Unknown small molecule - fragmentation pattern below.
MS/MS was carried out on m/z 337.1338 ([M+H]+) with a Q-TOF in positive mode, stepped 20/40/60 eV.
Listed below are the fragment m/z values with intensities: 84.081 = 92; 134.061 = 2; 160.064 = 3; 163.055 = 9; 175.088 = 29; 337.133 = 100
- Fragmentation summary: 175.088 C10H11N2O+; 84.081 C5H10N+
- The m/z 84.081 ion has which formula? C5H10N+
- Candidate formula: C15H20N4O3S
- Propose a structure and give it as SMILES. COc1ccccc1-n1cc(S(=O)(=O)NC2CCCNC2)cn1
